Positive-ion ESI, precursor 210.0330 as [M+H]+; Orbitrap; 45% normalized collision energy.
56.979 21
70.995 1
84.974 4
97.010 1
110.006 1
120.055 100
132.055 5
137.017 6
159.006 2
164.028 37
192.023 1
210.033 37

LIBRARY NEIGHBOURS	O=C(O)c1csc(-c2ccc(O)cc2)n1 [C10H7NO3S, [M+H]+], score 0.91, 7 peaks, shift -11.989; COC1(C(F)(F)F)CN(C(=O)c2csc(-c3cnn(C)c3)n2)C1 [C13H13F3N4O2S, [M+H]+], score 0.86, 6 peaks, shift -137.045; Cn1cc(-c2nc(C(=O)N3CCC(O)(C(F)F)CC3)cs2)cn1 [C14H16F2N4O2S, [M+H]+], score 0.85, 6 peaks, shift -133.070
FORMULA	C8H7N3O2S
FRAGMENTS	164.028 C7H6N3S+
NEUTRAL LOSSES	CH2O2 (formic acid (or H2O + CO)) to 164.028
SMILES	Cn1cc(-c2nc(C(=O)O)cs2)cn1
